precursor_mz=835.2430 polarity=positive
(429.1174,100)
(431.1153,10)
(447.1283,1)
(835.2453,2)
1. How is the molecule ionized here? [2M+Na]+
2. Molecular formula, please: C18H22ClF3N2O3
3. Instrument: Bruker timsTOF Pro 2
4. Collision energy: stepped 20/40/60 eV
5. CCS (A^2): 283.9
